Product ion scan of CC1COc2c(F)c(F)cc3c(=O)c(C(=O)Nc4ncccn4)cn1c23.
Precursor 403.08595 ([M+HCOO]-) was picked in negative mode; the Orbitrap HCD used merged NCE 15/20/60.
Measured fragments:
Minor (<5%): [195.01314,94.04096]
Moderate (5-30%): [212.08308,357.08125]
Major (>30%): [44.99784]
